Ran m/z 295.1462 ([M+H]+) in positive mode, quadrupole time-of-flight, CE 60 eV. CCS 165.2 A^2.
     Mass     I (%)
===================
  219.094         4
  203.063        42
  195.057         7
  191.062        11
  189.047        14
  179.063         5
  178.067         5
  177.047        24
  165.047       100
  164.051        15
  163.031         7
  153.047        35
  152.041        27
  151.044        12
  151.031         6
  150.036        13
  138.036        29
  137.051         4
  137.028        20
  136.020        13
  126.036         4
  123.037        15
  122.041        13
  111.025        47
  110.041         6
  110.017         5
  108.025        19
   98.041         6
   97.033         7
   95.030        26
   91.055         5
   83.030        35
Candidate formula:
C15H19FN2O3
Q: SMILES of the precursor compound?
COCC1CN(c2nc3cc(F)ccc3o2)CC(C)(C)O1
